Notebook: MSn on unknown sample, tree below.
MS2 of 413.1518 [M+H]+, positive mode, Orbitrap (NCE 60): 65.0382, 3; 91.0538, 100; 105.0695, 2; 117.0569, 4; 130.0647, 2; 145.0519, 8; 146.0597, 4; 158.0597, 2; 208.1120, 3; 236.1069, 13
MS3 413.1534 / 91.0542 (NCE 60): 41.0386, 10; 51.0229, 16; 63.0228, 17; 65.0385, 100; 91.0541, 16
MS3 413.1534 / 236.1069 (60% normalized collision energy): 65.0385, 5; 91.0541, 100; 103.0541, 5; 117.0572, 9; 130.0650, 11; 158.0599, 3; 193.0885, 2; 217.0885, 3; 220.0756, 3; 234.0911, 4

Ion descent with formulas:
C22H25N2O4S+, minus C15H18N2O4S gives C7H7+
C22H25N2O4S+, minus C6H11NO3S gives C16H14NO+
Q: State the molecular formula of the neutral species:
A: C22H24N2O4S
Q: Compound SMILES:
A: CSCCC(NC(=O)Cn1ccc2cc(OCc3ccccc3)ccc21)C(=O)O
